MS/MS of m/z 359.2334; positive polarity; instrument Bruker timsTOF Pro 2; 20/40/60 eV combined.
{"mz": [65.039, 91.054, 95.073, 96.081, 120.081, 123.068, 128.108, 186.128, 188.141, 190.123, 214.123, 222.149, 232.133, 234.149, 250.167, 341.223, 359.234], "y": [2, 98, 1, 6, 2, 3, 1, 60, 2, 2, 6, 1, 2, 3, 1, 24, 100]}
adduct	[M+H]+
formula	C21H30N2O3
smiles	O=C(CC1(O)CCCN(Cc2ccccc2)C1)N1CCOC2(CCC2)C1
name	2-(1-benzyl-3-hydroxypiperidin-3-yl)-1-{5-oxa-8-azaspiro[3.5]nonan-8-yl}ethan-1-one
